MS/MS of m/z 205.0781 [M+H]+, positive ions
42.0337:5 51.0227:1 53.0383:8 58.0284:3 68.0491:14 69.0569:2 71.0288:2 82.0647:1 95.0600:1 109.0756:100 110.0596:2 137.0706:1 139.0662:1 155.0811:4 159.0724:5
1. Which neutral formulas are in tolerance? C8H10F2N2O2 (-1.0 ppm), C13H13Cl (+1.2 ppm), C11H9FN2O (+4.6 ppm); 5 CHNOPSFCl formulas within 5 ppm
2. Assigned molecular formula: C8H10F2N2O2
3. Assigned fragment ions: 159.0724 C7H9F2N2+; 155.0811 C7H11N2O2+; 109.0756 C6H9N2+
4. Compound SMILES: Cc1nn(C(F)F)c(C)c1CC(=O)O
5. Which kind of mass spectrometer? Orbitrap ID-X
6. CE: NCE 60%
